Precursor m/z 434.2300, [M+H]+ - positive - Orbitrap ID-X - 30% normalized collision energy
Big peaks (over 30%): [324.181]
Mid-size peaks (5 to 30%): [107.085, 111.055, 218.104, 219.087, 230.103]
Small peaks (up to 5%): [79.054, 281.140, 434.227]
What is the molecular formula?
C23H27N7O2
Structural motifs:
amide, pyrrolidine, pyrazole, pyrimidine
Assigned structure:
c1nc(OCC23CCCC2CN(C(=O)c2ccc(-n4nc(C)cc4C)nn2)C3)ncc1C
